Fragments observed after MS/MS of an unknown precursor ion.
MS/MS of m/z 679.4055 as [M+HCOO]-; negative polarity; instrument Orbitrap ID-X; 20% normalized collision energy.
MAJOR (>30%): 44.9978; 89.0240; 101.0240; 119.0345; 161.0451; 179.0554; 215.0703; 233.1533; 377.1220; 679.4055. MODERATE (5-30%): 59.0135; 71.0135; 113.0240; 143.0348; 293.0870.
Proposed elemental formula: C36H58O9. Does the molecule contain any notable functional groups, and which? aldehyde; alcohol; glycoside; steroid-type tetracycle. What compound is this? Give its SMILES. CC(CC=CC(C)(C)O)C1CCC2(C)C3C(OC4OC(CO)C(O)C(O)C4O)C=C4C(CCC(O)C4(C)C)C3(C=O)CCC12C. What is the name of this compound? Momordicoside L.
